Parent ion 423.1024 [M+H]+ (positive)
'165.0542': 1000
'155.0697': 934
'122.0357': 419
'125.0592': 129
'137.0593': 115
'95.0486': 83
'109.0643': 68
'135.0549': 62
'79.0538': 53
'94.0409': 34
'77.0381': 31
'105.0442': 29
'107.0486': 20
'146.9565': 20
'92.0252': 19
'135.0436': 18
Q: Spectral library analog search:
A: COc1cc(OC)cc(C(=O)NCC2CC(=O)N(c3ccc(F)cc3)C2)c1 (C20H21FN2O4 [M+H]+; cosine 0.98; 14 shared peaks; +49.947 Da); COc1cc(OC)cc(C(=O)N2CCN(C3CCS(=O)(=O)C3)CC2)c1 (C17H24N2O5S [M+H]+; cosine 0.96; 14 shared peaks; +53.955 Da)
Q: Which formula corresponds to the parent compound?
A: C19H22N2O5S2
Q: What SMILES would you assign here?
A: O(C)c1cc(OC)cc(C(=O)N2CC3CC2CC3NS(=O)(=O)c2cccs2)c1
Q: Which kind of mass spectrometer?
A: Orbitrap ID-X
Q: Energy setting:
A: NCE 60%
